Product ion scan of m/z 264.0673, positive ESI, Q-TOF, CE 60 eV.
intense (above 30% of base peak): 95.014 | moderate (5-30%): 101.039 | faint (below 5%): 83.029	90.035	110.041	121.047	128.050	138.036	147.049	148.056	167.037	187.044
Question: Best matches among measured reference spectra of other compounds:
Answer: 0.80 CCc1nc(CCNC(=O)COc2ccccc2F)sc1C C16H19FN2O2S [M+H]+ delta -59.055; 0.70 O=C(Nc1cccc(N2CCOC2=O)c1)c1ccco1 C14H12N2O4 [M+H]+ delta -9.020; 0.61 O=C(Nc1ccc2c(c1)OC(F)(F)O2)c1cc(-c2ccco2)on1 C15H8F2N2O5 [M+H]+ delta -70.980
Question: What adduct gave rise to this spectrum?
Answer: [M+H]+
Question: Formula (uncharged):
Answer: C13H10FNO4
Question: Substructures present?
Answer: ester, amide, methoxy, benzene ring, furan, aryl fluoride
Question: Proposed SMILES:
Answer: Fc1ccc(C(=O)OC)cc1NC(=O)c1ccoc1
Question: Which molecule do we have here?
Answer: methyl 4-fluoro-3-(furan-3-amido)benzoate
